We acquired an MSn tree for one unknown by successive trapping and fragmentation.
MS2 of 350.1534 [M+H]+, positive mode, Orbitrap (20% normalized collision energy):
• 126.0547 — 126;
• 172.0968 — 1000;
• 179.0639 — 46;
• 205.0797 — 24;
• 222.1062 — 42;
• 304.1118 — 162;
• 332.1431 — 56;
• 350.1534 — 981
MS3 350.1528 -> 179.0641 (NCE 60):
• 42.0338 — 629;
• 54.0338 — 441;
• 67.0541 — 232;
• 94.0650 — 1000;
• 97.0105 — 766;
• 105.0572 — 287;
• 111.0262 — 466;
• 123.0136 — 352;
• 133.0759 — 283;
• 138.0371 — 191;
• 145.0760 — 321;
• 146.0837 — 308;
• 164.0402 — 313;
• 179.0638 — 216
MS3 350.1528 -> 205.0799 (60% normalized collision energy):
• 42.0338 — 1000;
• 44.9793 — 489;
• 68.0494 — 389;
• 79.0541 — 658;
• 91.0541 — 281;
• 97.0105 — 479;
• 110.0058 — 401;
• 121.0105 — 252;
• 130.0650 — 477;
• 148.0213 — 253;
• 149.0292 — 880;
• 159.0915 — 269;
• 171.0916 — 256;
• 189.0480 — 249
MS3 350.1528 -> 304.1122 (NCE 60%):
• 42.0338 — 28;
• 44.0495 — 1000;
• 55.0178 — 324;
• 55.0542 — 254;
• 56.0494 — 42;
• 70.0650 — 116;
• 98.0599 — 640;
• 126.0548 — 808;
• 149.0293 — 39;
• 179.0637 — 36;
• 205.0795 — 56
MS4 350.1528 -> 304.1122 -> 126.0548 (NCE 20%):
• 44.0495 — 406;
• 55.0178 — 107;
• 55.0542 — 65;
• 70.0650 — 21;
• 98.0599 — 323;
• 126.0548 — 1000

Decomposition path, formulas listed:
C17H24N3O3S+ -(C8H13NO3)-> C9H11N2S+
C17H24N3O3S+ -(C6H11NO3)-> C11H13N2S+
C17H24N3O3S+ -(C2H6O)-> C15H18N3O2S+ -(C9H10N2S)-> C6H8NO2+
- Provide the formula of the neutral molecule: C17H23N3O3S
- Top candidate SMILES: CCOC(=O)CCC(=O)NCCn1nc(C)c(-c2ccsc2)c1C
